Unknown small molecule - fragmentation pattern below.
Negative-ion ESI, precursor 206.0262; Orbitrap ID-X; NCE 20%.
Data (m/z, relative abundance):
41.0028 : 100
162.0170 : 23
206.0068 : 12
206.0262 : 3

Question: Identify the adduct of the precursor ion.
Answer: [M-H]-
Question: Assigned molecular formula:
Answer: C10H6FNO3
Question: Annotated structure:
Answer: O=C(O)c1cc(-c2ccc(F)cc2)no1
Question: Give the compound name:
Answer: 3-(4-fluorophenyl)isoxazole-5-carboxylic acid
